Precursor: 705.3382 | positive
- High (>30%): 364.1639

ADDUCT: [2M+Na]+
FORMULA: C19H23N3O3
PRECURSOR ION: C38H46N6NaO6+
FRAGMENTS: 364.1639 C19H23N3NaO3+
INSTRUMENT: Bruker timsTOF Pro 2
COLLISION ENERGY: 20 eV
CCS: 270.5
